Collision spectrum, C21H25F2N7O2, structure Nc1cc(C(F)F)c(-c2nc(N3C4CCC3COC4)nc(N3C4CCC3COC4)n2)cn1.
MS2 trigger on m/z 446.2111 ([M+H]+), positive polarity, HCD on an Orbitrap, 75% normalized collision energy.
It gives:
S, > 30 %: 446.2124 [C21H26F2N7O2+], 268.1198 [C14H14N5O+], 192.0680, 164.0816, 139.0863, 97.0645 [C6H9O+], 79.0539 [C6H7+], 67.0539 [C5H7+]
